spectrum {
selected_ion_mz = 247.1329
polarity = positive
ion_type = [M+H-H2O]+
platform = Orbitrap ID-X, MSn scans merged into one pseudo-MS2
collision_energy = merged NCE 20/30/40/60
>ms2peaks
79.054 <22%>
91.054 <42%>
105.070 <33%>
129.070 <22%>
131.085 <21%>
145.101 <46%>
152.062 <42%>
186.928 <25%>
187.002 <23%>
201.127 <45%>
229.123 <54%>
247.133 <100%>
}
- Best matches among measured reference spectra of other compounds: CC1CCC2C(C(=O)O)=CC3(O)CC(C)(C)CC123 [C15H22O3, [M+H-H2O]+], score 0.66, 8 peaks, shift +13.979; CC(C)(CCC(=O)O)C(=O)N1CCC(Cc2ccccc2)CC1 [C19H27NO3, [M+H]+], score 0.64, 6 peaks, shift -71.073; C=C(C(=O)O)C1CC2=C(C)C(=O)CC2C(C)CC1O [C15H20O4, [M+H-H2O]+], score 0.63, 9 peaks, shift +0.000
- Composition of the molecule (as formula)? C15H20O4
- Fragment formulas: 229.123 C15H17O2+; 201.127 C14H17O+; 145.101 C11H13+
- Predicted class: Terpene lactones
- npclassifier: Terpenoids > Sesquiterpenoids
- Enter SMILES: C=C1C(=O)OCC1CC=C(C)CC1CC(C)C(=O)O1
- Record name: (4R)-3-methylidene-4-[(E)-3-methyl-4-(4-methyl-5-oxooxolan-2-yl)but-2-enyl]oxolan-2-one
- Characteristic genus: Anthemis
